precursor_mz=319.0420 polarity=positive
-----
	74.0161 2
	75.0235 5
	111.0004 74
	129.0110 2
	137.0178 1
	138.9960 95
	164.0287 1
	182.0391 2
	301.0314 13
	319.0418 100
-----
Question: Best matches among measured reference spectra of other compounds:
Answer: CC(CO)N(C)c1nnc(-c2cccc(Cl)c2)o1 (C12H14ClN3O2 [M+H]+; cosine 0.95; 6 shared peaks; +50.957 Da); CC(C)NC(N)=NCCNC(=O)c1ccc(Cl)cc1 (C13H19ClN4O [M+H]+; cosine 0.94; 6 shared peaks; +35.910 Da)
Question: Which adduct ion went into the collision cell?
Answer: [M+H]+
Question: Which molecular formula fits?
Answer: C14H11ClN4OS
Question: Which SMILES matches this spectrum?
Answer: Cn1cc(-c2csc(NC(=O)c3cccc(Cl)c3)n2)cn1
Question: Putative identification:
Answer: 3-chloro-N-[4-(1-methyl-1H-pyrazol-4-yl)-1,3-thiazol-2-yl]benzamide
Question: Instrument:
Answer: Bruker timsTOF Pro 2
Question: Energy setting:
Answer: stepped 20/40/60 eV
Question: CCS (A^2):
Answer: 176.8
